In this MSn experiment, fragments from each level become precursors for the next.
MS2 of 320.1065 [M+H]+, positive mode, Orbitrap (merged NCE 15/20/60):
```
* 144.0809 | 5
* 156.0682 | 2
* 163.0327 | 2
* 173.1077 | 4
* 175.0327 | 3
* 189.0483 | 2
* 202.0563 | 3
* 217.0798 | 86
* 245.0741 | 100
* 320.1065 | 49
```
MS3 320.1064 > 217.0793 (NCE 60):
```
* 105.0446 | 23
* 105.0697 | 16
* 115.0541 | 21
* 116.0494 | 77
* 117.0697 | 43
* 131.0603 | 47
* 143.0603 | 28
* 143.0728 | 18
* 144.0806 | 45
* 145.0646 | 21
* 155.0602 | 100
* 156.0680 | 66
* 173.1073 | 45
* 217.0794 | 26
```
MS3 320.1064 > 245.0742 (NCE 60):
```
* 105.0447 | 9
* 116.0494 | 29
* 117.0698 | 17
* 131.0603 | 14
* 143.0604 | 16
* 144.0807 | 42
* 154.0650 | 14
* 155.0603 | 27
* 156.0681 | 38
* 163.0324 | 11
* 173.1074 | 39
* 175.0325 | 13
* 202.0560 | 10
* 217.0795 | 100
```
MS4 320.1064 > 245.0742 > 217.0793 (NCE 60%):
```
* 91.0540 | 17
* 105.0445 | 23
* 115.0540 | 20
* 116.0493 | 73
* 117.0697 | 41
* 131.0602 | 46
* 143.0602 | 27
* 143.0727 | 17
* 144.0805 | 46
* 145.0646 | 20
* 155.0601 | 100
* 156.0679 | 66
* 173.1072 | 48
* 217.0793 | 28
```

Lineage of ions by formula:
C15H18N3O3S+ -(C3H5NO3)-> C12H13N2S+
C15H18N3O3S+ -(C2H5NO2)-> C13H13N2OS+ -(CO)-> C12H13N2S+
- Identify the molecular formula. C15H17N3O3S
- 2D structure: N#Cc1cc2c(nc1SCC(=O)NCC(=O)O)CCCCC2
